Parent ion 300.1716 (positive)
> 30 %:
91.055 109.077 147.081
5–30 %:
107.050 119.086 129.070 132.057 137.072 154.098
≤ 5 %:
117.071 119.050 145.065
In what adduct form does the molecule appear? [M+H]+
Molecule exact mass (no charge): 299.1634
Formulas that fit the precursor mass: C10H21N9S (+0.9 ppm), C17H21N3O2 (+3.2 ppm), C11H23F2N3O4 (-4.5 ppm), C12H22ClN7 (+6.0 ppm), C14H22F5N (-9.8 ppm); 22 CHNOPSFCl formulas within 10 ppm
Formula: C17H21N3O2
Determine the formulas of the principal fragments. 147.081 C10H11O+, 119.086 C9H11+, 109.077 C6H9N2+, 107.050 C7H7O+, 91.055 C7H7+
Resolved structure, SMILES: CC(C(=O)NC1CCCOc2ccccc21)c1ccnn1C
Which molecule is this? 2-(1-methyl-1H-pyrazol-5-yl)-N-(2,3,4,5-tetrahydro-1-benzoxepin-5-yl)propanamide
MS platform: Bruker timsTOF Pro 2
Collision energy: 40 eV
CCS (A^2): 171.0
